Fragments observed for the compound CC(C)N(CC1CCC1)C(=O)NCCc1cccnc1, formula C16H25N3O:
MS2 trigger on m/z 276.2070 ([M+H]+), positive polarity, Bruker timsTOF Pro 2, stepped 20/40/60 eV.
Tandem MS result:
77.039 <4> [C6H5+] | 78.034 <5> [C5H4N+] | 92.050 <3> [C6H6N+] | 93.058 <44> [C6H7N+] | 106.065 <68> [C7H8N+] | 128.144 <35> [C8H18N+] | 149.071 <100> [C8H9N2O+] | 171.150 <4> [C9H19N2O+] | 208.145 <5> [C11H18N3O+] | 234.161 <12> [C13H20N3O+] | 276.207 <72> [C16H26N3O+]
Collision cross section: 170.4
